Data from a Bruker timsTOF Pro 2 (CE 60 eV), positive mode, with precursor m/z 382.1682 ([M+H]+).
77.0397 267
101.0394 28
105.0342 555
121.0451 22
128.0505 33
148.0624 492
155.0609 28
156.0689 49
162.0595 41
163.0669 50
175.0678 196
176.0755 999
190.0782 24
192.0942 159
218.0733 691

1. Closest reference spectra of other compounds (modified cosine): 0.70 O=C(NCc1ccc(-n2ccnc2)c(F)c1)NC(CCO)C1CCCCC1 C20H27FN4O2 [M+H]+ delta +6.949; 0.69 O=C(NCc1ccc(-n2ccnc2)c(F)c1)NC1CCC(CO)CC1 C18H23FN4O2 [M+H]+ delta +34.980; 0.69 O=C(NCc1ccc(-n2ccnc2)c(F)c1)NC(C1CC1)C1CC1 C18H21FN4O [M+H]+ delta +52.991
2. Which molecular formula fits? C20H20FN5O2
3. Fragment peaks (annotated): 218.0733 C11H9FN3O+; 192.0942 C10H11FN3+; 176.0755 C10H9FN2+; 175.0678 C10H8FN2+; 163.0669 C9H8FN2+; 162.0595 C9H7FN2+
4. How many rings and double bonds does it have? 13
5. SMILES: O=C(NCCNC(=O)c1ccccc1)NCc1ccc(-n2ccnc2)c(F)c1
